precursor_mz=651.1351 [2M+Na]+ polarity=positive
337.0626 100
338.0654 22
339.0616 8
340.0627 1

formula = C16H14N2O3S
instrument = Bruker timsTOF Pro 2
collision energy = 20 eV
ccs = 245.9
